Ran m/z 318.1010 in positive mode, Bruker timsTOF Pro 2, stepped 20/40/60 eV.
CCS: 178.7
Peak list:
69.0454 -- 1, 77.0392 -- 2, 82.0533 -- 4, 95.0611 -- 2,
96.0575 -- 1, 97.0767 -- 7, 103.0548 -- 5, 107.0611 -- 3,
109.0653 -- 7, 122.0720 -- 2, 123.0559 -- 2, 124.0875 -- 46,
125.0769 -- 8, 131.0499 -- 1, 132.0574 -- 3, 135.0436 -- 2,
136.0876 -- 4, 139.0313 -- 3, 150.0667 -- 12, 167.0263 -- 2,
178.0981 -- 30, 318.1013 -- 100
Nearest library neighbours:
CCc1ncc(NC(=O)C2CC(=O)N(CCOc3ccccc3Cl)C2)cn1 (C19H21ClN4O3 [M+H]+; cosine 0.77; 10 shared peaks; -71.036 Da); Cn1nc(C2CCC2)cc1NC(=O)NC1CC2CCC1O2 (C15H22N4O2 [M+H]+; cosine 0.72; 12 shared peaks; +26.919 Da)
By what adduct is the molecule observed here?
[M+H]+
Write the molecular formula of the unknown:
C16H16ClN3O2
Peak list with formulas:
178.0981 C9H12N3O+, 150.0667 C7H8N3O+, 136.0876 C7H10N3+, 124.0875 C6H10N3+, 103.0548 C8H7+
IHD?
10
Give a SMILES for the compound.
CCc1ncc(NC(=O)C2COc3ccc(Cl)cc3C2)cn1
